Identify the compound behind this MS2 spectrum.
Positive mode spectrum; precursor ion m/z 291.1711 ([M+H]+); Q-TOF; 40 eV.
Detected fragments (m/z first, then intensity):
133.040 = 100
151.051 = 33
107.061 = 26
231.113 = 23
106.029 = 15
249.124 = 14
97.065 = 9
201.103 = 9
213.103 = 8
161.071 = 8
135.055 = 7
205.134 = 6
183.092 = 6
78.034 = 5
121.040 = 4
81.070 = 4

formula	C16H22N2O3
smiles	O(C(=O)c1cccnc1N1CCC2(CCOC2)C1)C(C)C
